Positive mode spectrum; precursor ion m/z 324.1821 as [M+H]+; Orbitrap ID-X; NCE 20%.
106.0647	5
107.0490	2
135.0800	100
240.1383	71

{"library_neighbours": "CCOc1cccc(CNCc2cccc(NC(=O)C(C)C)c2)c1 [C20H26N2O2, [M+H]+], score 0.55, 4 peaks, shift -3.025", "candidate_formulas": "C18H21N5O (+0.7 ppm), C18H29NS2 (+2.1 ppm), C13H21F4N5 (+4.7 ppm); 11 CHNOPSFCl formulas within 5 ppm", "formula": "C18H21N5O", "fragments": "240.1383 C16H18NO+, 135.0800 C9H11O+, 106.0647 C7H8N+", "diagnostic_ions": "107.0490 = hydroxybenzyl", "smiles": "CCOc1ccc(CNc2ccc(CNc3ncn[nH]3)cc2)cc1", "name": "N-{4-[(4-ethoxybenzyl)amino]benzyl}-1H-1,2,4-triazol-5-amine"}
